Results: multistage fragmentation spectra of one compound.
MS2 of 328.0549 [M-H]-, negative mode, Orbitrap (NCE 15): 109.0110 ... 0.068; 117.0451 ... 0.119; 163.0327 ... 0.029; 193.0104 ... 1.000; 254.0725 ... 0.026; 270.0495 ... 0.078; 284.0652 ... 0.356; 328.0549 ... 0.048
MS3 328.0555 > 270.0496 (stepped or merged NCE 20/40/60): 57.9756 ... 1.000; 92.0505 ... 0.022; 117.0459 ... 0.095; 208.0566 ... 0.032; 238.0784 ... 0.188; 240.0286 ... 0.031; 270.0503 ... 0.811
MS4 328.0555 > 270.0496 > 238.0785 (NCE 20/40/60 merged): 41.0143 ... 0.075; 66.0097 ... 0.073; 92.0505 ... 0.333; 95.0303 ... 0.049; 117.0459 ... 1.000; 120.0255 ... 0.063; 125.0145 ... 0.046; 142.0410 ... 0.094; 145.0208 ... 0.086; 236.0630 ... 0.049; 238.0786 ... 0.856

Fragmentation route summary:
C16H11FN3O2S- -(C2H2O2)-> C14H9FN3S- -(S)-> C14H9FN3-
1. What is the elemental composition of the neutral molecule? C16H12FN3O2S
2. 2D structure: O=C(O)CSc1nnc(-c2ccc(F)cc2)n1-c1ccccc1
